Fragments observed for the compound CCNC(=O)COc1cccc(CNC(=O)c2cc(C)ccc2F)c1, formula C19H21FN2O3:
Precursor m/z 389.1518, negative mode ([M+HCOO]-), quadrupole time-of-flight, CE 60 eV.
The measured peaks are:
89.0397;0.63 / 93.0357;0.11 / 109.0465;1.00 / 120.0430;0.05 / 120.0465;0.08 / 145.0774;0.09 / 147.0936;0.42 / 148.0416;0.45 / 158.0237;0.10 / 175.0845;0.13 / 175.0886;0.27 / 222.0785;0.15 / 223.0598;0.04 / 236.0751;0.09 / 237.0820;0.15 / 237.1087;0.18
Ion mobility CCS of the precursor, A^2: 189.6
